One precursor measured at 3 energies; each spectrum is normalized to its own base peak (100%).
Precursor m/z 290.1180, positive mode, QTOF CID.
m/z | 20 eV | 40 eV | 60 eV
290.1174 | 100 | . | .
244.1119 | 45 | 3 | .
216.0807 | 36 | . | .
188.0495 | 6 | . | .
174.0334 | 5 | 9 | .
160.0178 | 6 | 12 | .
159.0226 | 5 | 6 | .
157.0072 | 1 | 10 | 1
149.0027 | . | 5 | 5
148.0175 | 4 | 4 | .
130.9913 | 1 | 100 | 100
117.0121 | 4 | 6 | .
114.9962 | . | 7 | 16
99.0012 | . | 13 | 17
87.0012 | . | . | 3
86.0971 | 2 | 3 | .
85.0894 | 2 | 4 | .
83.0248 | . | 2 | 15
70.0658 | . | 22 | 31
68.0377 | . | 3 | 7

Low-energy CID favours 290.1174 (C11H20N3O4S+), whereas high-energy CID favours 130.9913 (C3H3N2O2S+).
How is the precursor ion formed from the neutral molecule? [M+H]+. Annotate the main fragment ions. 244.1119 C10H18N3O2S+, 216.0807 C8H14N3O2S+, 160.0178 C4H6N3O2S+, 130.9913 C3H3N2O2S+, 114.9962 C3H3N2OS+, 99.0012 C3H3N2S+, 70.0658 C4H8N+. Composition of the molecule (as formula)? C11H19N3O4S. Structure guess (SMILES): CCn1nccc1S(=O)(=O)NC(CC(C)C)C(=O)O.
